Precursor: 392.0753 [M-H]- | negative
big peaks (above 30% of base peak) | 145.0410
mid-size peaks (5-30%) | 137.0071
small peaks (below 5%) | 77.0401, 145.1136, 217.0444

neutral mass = 393.0817
candidate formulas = C17H19N3O4S2 (+2.2 ppm), C18H12FN7OS (+4.5 ppm), C12H25FNO6PS2 (-4.9 ppm), C13H21FN5O2PS2 (-8.3 ppm), C19H13FN5O2P (+8.9 ppm); 170 CHNOPSFCl formulas within 10 ppm
formula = C17H19N3O4S2
smiles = CC1(NC(=O)Cc2csc(NC(=O)c3ccccc3)n2)CCS(=O)(=O)C1
instrument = Bruker timsTOF Pro 2
collision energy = 60 eV
ccs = 192.7
